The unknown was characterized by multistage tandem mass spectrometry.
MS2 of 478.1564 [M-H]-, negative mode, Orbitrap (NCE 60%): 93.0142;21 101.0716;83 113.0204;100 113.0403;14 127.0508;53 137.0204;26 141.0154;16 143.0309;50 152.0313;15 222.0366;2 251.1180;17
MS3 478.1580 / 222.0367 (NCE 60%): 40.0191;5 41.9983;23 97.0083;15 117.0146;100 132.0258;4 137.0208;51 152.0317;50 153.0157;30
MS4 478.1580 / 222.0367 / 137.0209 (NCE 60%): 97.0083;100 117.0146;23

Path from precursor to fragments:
C26H22F2N3O4-, minus C15H16N2O2 gives C11H6F2NO2-, minus C3H3NO2 gives C8H3F2-
1. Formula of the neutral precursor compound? C26H23F2N3O4
2. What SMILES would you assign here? CC(NC(=O)C(O)c1cc(F)cc(F)c1)C(=O)NC1C(=O)N(C)c2ccccc2-c2ccccc21
